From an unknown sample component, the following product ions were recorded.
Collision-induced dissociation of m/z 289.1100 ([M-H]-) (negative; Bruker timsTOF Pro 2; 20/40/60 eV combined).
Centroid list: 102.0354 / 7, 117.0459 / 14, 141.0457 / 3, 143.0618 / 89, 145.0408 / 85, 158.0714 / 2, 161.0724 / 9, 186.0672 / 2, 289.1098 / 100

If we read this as [M-H]-, the neutral should be 289.1100 + 1.0073 = 290.1173 Da.
30 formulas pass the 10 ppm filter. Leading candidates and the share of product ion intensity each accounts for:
C17H14N4O +1.8 ppm, 99%
C14H15FN4O2 -2.2 ppm, 99%
C15H19N2O2P -3.9 ppm, 98%
C14H18N4OS -9.8 ppm, 99%
Equal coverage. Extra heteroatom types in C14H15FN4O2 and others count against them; C17H14N4O stands (+1.8 ppm, RDBE 13).
Fragments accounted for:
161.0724 C9H9N2O-, loss of C8H4N2
145.0408 C8H5N2O-, loss of C9H8N2
143.0618 C9H7N2-, loss of C8H6N2O
117.0459 C7H5N2-, loss of C10H8N2O
102.0354 C7H4N-, loss of C10H9N3O
Candidate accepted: O=C(NC(C)c1nc2ccccc2[nH]1)c1ccc(C#N)cc1, C17H14N4O.
